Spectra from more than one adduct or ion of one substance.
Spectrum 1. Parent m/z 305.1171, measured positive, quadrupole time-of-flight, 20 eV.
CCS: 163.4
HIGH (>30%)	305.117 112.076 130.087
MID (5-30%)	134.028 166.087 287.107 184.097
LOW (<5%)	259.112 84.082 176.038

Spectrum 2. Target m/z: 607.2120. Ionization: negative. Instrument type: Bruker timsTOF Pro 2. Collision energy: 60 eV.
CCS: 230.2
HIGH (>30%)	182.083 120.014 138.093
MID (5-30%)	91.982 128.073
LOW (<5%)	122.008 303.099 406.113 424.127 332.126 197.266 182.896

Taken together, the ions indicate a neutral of 304.1098 from 305.1171 as [M+H]+, 304.1096 from 607.2120 as [2M-H]-.
{"formula": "C12H20N2O5S", "fragments": "from the [M+H]+ precursor, 287.107 C12H19N2O4S+; 166.087 C9H12NO2+; 134.028 C4H8NO2S+; 130.087 C6H12NO2+; 112.076 C6H10NO+", "smiles": "O=C(O)C1CCCN(C(=O)CCN2CCCS2(=O)=O)C1"}
